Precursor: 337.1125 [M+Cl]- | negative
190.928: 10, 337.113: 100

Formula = C17H19FN2O2
Rdbe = 9
Instrument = Orbitrap ID-X
Collision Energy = 15% (normalized)
